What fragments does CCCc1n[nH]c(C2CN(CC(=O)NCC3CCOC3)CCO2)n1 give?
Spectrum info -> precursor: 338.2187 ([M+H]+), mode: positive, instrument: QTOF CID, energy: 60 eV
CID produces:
mz: 70.065, int: 3 [C4H8N+]
mz: 72.044, int: 3 [C3H6NO+]
mz: 74.060, int: 5 [C3H8NO+]
mz: 83.049, int: 3 [C5H7O+]
mz: 84.045, int: 7 [C4H6NO+]
mz: 86.060, int: 3 [C4H8NO+]
mz: 96.056, int: 7 [C4H6N3+]
mz: 98.060, int: 22 [C5H8NO+]
mz: 109.064, int: 19 [C7H9O+]
mz: 112.087, int: 3 [C5H10N3+]
mz: 124.087, int: 2 [C6H10N3+]
mz: 126.102, int: 5 [C6H12N3+]
mz: 133.064, int: 3
mz: 136.087, int: 3 [C7H10N3+]
mz: 138.103, int: 100 [C7H12N3+]
mz: 152.120, int: 3 [C8H14N3+]
mz: 162.103, int: 2 [C9H12N3+]
mz: 165.115, int: 4 [C8H13N4+]
mz: 179.129, int: 4 [C9H15N4+]
mz: 181.146, int: 7 [C9H17N4+]
